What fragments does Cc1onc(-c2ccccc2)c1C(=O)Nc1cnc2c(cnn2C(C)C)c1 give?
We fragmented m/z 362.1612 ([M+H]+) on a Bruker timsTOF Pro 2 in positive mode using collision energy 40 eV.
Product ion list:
118.066 [5.2] [C8H8N+] 133.040 [2.1] 144.045 [18.3] [C9H6NO+] 160.077 [15.9] [C10H10NO+] 161.046 [100.0] [C7H5N4O+] 186.056 [3.1] [C11H8NO2+] 203.094 [9.1] [C10H11N4O+] 236.093 [6.7] [C13H10N5+] 261.078 [5.6] 278.104 [6.5] [C15H12N5O+] 320.115 [11.9] [C17H14N5O2+]
CCS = 191.5
